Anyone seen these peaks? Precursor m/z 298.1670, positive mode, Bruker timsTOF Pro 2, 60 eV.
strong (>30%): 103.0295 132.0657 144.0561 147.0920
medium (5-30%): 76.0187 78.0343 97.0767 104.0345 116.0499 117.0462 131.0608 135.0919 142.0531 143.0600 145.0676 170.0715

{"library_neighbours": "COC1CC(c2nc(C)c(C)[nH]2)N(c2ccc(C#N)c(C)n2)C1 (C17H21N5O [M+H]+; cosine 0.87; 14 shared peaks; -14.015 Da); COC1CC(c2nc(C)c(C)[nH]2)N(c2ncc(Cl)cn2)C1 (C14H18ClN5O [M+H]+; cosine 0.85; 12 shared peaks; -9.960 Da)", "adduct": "[M+H]+", "formula": "C16H19N5O", "rdbe": "10", "smiles": "COC1CC(c2nc(C)c(C)[nH]2)N(c2ccc(C#N)cn2)C1"}
